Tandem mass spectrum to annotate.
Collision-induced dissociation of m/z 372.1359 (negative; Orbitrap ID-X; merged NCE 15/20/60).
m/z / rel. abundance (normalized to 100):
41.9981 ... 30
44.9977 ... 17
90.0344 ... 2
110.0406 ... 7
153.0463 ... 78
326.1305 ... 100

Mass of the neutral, [M+HCOO]- basis: 372.1359 - 44.9982 = 327.1377 Da
Formula: C18H18FN3O2, -1.9 ppm, RDBE 11 (one of 23 candidates at 5 ppm).
So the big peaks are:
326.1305 C18H17FN3O2-, loss of formic acid from the adduct (CH2O2)
110.0406 C6H5FN-, loss of C13H14N2O4
41.9981 CNO-, loss of C18H19FN2O3; cyanate
The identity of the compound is NC(=O)c1cc(NC(=O)NC2(Cc3ccccc3)CC2)ccc1F, formula C18H18FN3O2.
